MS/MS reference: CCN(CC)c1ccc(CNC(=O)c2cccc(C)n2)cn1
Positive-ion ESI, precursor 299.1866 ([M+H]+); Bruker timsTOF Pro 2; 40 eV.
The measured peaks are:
206.129/72 178.098/61 163.124/100 162.067/6 150.103/65 150.067/16 148.100/12 135.092/83 134.084/10 133.076/5 123.092/4 122.096/4 120.045/5 119.061/5 108.081/4 107.061/17 94.065/44 93.057/9 92.050/11 70.065/5
Ion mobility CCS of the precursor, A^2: 181.5
